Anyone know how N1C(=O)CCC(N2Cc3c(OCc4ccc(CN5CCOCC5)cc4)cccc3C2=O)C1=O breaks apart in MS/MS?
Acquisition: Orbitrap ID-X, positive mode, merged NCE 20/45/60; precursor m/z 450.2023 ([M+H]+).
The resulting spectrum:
strong (>30%): 104.0619 [C8H8+] 252.1022 [C16H14NO2+] 450.2022 [C25H28N3O5+]
medium (5-30%): 105.0698 [C8H9+] 186.0915 [C12H12NO+] 209.0964 [C15H13O+] 235.0758 [C16H11O2+] 290.1182 [C19H16NO2+]
